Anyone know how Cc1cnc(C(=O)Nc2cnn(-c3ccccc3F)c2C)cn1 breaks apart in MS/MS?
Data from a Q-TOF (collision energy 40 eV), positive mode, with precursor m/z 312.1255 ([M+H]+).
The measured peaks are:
93.0455:100 95.0304:10[C6H4F+] 95.0616:5 111.0559:4 121.0408:8[C6H5N2O+] 136.0561:92 146.0717:5 148.0561:14 171.0800:5 173.0835:8 175.0671:14[C10H8FN2+] 191.0863:6 201.0740:4 218.0730:28[C11H9FN3O+] 240.0943:3 247.0982:7 267.1046:10 274.1094:13 293.1085:3[C16H12FN5+] 294.1158:22[C16H13FN5+]
CCS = 174.8
